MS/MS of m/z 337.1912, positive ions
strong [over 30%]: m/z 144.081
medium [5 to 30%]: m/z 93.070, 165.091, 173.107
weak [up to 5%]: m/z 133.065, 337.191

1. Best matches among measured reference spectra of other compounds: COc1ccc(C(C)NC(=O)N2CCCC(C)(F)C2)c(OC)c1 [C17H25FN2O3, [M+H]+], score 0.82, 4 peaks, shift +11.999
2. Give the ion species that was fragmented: [M+H]+
3. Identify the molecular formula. C21H24N2O2
4. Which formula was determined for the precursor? C21H25N2O2+
5. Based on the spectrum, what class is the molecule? Ibogan-type alkaloids
6. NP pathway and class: Alkaloids / Tryptophan alkaloids
7. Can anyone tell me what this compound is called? Catharanthine
8. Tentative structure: C(C)C1=CC2CN3CCc4c([nH]c5ccccc45)C(C(=O)OC)(C2)C13
9. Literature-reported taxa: Catharanthus roseus, Tabernaemontana divaricata, among others
10. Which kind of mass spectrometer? Orbitrap ID-X
11. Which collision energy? 30% (normalized)
